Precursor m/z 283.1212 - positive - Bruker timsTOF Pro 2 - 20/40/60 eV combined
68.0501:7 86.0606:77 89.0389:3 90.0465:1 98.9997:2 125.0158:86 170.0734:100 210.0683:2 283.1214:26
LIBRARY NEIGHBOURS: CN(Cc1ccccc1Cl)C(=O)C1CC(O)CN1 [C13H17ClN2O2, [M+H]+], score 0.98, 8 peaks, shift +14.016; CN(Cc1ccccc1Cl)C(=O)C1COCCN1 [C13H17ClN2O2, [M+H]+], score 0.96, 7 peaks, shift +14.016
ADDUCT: [M+H]+
FORMULA: C14H19ClN2O2
SMILES: CCN(Cc1ccccc1Cl)C(=O)C1CC(O)CN1
